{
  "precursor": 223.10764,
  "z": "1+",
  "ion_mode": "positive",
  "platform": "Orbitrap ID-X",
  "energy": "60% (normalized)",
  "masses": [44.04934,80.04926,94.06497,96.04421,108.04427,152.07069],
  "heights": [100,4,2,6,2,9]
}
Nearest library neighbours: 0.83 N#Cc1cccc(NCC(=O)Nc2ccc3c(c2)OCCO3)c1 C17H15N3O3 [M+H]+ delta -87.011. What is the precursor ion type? [M+H]+. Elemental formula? C11H14N2O3. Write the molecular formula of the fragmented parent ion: C11H15N2O3+. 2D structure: O1CCOc2ccc(NC(=O)CNC)cc21.
